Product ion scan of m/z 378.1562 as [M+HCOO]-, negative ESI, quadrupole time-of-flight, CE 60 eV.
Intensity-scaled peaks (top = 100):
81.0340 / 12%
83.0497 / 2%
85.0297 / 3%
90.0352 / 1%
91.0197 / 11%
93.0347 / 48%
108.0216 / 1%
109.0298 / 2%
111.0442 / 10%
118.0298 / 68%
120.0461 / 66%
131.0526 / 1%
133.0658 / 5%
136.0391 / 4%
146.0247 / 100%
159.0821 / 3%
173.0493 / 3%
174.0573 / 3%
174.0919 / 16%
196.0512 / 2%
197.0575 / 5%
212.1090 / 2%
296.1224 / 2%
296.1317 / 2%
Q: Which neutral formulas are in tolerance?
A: C9H25F2N7S2 (-0.3 ppm), C14H19F4N5 (+1.0 ppm), C18H23NO5 (+1.1 ppm), C11H26ClF2N5S (+4.3 ppm); 39 CHNOPSFCl formulas within 10 ppm
Q: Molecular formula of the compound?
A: C18H23NO5
Q: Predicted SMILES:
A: CC1(C)CC(NC(=O)C2=CC(O)C(O)C(O)C2)c2ccccc2O1
